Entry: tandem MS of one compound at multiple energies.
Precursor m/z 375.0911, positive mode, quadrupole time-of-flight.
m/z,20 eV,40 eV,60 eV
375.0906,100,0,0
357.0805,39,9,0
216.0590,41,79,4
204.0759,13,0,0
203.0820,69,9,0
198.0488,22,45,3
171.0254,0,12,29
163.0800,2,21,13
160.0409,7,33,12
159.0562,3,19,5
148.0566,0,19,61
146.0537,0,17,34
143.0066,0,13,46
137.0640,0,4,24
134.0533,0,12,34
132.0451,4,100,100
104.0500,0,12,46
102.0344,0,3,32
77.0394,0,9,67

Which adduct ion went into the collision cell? [M+H]+. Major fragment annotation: 357.0805 C19H15ClFN2O2+, 216.0590 C10H12ClFNO+, 203.0820 C11H11N2O2+, 198.0488 C10H10ClFN+, 163.0800 C10H10FN+, 148.0566 C9H7FN+, 146.0537 C10H7F+, 143.0066 C7H5ClF+. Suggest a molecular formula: C19H16ClFN2O3. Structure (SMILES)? C1C(c2ccc(F)c(Cl)c2)OCCN1C(=O)Cc1noc2ccccc12.
